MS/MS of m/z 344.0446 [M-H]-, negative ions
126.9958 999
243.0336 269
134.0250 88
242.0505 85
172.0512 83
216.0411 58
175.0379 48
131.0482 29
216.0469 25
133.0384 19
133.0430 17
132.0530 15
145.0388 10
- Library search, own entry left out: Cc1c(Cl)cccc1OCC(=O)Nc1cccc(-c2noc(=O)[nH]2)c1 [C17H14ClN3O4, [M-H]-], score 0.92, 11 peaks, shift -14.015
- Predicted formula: C16H12ClN3O4
- Precursor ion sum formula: C16H11ClN3O4-
- Please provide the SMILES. O=C(COc1ccc(Cl)cc1)Nc1cccc(-c2noc(=O)[nH]2)c1
- Which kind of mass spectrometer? Bruker timsTOF Pro 2
- Collision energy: 40 eV
- Collision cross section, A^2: 189.0
